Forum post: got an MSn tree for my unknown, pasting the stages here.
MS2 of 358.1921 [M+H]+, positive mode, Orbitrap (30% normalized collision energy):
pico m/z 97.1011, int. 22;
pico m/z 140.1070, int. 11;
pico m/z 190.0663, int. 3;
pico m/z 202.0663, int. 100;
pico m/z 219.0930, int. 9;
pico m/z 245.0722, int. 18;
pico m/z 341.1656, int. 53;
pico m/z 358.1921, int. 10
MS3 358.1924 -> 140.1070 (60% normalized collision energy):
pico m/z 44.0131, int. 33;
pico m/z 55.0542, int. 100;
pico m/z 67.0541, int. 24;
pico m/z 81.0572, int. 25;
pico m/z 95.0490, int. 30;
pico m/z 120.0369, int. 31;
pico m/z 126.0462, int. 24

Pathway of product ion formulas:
C20H25FN3O2+ -(C12H11FN2O)-> C8H14NO+
1. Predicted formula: C20H24FN3O2
2. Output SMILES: CC1(N)CCCCC1C(=O)NCc1ccc(Oc2cccnc2)c(F)c1
